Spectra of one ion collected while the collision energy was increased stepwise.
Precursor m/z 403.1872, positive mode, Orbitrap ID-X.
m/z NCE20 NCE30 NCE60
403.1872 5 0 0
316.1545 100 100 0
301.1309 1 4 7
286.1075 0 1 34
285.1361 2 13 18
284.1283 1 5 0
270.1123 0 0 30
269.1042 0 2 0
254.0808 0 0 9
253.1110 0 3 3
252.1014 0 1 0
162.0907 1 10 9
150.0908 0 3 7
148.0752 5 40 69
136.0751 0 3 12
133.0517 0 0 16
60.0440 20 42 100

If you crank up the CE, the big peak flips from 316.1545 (C18H22NO4+) to 60.0440 (C2H6NO+).
ADDUCT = [M+H]+
FORMULA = C21H26N2O6
CLASS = Phenylpropanoids and polyketides / Stilbenes
NAME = Ombrabulin
SMILES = COc1ccc(C=Cc2cc(OC)c(OC)c(OC)c2)cc1NC(=O)C(N)CO
